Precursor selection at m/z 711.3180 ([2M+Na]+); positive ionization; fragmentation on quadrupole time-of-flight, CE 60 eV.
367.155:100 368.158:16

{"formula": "C18H21FN4O2"}
